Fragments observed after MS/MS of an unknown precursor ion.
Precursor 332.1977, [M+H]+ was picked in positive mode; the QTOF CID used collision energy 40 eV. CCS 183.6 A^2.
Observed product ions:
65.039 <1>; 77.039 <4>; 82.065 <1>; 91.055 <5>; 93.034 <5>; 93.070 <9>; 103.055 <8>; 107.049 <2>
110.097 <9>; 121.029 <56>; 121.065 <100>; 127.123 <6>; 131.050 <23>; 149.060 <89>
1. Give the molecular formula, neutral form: C18H25N3O3
2. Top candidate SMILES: CCOc1ccccc1C(=O)NCC(=O)NC1CCN(C2CC2)C1
